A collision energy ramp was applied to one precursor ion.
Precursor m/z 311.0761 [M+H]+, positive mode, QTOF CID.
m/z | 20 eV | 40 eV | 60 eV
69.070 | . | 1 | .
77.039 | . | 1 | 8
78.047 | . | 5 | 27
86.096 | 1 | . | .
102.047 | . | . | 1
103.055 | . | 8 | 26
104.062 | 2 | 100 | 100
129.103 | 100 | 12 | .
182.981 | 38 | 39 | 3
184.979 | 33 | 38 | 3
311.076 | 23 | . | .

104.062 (C8H8+) becomes the base peak at high energy, while 129.103 (C6H13N2O+) holds that role at low energy.
Fragments: 182.981 C8H8Br+; 129.103 C6H13N2O+; 104.062 C8H8+; 103.055 C8H7+; 78.047 C6H6+
Formula: C14H19BrN2O
Smiles: CC(NC(=O)NC1CCCC1)c1ccc(Br)cc1
